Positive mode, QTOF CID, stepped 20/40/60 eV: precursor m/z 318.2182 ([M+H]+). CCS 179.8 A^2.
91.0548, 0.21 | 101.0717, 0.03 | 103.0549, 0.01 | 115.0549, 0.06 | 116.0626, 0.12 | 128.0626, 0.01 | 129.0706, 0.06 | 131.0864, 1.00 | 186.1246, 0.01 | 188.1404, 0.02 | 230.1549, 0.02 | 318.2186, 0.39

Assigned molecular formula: C18H27N3O2
List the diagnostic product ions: 91.0548 = benzyl/tropylium
Functional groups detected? amide, tertiary amine, benzene ring, morpholine
What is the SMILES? CN(CC(N)=O)CC1CN(Cc2ccc3c(c2)CCC3)CCO1
